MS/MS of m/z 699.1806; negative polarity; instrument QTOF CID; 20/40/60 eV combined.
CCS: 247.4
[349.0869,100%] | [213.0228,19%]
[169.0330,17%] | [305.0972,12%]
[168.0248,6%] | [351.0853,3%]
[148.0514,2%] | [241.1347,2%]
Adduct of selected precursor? [2M-H]-. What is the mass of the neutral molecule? 350.0936. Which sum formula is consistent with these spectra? C16H18N2O5S. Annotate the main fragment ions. 213.0228 C9H9O4S-, 169.0330 C8H9O2S-. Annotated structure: Cc1cc(S(=O)(=O)Nc2c(C)ccn(C)c2=O)cc(C(=O)O)c1C. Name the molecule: 5-[(1,4-dimethyl-2-oxo-1,2-dihydropyridin-3-yl)sulfamoyl]-2,3-dimethylbenzoic acid.
